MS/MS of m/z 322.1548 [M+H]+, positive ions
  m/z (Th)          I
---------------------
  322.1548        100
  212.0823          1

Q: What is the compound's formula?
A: C19H19N3O2
Q: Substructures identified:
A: amide, benzene ring, pyridine
Q: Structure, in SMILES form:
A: O=C(Nc1ccc(-c2nc3ncccc3o2)cc1)C1CCCCC1
Q: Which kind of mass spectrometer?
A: Orbitrap ID-X
Q: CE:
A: NCE 20%
